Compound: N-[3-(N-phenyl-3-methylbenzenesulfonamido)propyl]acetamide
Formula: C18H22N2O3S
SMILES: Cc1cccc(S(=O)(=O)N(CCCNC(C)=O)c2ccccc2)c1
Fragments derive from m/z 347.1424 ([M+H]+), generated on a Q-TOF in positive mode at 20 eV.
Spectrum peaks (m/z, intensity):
100.076;23 C5H10NO+
106.065;5 C7H8N+
174.115;5 C11H14N2+
192.126;100 C11H16N2O+
347.143;3 C18H23N2O3S+
